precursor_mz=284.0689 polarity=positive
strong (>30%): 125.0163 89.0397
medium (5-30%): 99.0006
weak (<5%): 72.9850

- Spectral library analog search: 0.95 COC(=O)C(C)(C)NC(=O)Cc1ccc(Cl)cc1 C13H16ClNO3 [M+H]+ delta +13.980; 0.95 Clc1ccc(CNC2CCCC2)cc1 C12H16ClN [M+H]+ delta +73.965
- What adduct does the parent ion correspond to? [M+H]+
- Formulas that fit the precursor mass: C13H14ClNO4 (+1.7 ppm), C8H14FN3O5S (-7.8 ppm), C12H11F2N3OS (+9.0 ppm), C9H18NO5PS (-9.6 ppm); 37 CHNOPSFCl formulas within 10 ppm
- What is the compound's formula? C13H14ClNO4
- Write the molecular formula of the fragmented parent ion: C13H15ClNO4+
- Which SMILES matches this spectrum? O=C(COCc1ccccc1Cl)NC1(C(=O)O)CC1
- Instrument: Bruker timsTOF Pro 2
- Collision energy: 60 eV
- CCS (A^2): 232.6
